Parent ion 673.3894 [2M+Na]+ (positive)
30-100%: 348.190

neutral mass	325.2002
formula	C16H27N3O4
fragments	348.190 C16H27N3NaO4+
instrument	Bruker timsTOF Pro 2
collision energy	60 eV
ccs	246.7
